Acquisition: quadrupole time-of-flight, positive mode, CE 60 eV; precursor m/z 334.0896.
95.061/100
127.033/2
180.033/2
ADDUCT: [M+H]+
NEUTRAL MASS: 333.0815
FORMULA: C15H16ClN5S
FRAGMENTS: 95.061 C5H7N2+
SMILES: CCn1c(SCc2nccn2C)nnc1-c1cccc(Cl)c1
